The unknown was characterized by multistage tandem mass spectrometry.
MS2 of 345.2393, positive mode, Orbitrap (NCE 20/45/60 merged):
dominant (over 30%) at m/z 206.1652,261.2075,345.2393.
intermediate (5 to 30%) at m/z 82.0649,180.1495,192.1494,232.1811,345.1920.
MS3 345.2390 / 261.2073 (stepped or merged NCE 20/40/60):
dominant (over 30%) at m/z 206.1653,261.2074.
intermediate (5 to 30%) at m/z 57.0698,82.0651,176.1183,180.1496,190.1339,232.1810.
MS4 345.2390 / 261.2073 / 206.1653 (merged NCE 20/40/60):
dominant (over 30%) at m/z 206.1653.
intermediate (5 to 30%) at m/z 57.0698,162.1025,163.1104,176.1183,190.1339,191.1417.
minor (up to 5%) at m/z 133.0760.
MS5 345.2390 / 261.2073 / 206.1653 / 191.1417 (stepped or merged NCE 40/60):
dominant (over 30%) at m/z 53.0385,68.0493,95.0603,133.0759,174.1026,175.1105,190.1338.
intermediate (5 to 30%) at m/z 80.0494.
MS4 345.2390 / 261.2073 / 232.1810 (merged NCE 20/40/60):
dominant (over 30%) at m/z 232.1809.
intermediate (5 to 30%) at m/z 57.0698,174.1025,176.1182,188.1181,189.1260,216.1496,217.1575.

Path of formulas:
C18H29N6O+, minus C3H4N2O gives C15H25N4+, minus C3H5N gives C12H20N3+, minus CH3 gives C11H17N3+
C18H29N6O+, minus C3H4N2O gives C15H25N4+, minus CH3N gives C14H22N3+
Question: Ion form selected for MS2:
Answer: [M+H]+
Question: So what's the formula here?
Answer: C18H28N6O
Question: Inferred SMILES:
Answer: CCc1cc(N2CCN(Cc3nnc(C)o3)CC2)nc(C(C)(C)C)n1
